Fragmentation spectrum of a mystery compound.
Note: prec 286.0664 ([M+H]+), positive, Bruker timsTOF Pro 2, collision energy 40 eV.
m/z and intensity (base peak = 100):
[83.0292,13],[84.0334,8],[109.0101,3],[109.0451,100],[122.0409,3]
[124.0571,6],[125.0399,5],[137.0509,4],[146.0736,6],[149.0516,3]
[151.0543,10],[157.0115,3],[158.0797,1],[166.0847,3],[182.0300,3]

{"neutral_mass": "285.0583", "precursor_ion": "C11H13FN3O3S+", "fragments": "109.0451 C7H6F+; 109.0101 C6H5S+; 84.0334 C3H4N2O+", "diagnostic_ions": "109.0451 = fluorobenzyl", "formula": "C11H12FN3O3S", "rdbe": "7", "smiles": "CCc1nc(NS(=O)(=O)c2cc(C)cc(F)c2)no1"}
